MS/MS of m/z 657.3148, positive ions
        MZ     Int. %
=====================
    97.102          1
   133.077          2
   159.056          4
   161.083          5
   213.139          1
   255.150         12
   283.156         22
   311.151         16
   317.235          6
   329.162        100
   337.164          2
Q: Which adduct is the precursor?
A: [2M+H]+
Q: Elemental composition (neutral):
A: C17H20N4O3
Q: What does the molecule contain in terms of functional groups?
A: carboxylic acid; amide; benzene ring
Q: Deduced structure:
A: O=C(CC1(C(=O)O)CCCCC1)Nc1cccc(-n2ccnn2)c1
Q: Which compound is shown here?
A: 1-({[3-(1H-1,2,3-triazol-1-yl)phenyl]carbamoyl}methyl)cyclohexane-1-carboxylic acid
Q: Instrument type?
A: Bruker timsTOF Pro 2
Q: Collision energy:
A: stepped 20/40/60 eV
Q: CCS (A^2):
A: 248.9
